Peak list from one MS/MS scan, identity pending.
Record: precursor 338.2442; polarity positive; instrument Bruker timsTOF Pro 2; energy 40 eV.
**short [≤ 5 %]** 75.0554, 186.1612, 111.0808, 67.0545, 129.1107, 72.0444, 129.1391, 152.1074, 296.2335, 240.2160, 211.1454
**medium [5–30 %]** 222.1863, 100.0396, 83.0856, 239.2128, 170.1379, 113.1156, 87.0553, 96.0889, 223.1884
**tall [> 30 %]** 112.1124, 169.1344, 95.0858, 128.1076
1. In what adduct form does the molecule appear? [M+H]+
2. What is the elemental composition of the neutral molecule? C18H31N3O3
3. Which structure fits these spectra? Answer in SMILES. CC(=O)NCC(=O)NCC1CCC(NC(=O)CC2CCCC2)CC1
